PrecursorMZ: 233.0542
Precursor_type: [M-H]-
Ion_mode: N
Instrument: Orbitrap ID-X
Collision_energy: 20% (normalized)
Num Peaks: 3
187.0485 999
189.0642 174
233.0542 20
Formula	C9H9F3N2O2
Fragments	189.0642 C8H8F3N2-; 187.0485 C8H6F3N2-
Rdbe	5
Smiles	O=C(O)c1c(C(F)(F)F)nc2n1CCCC2
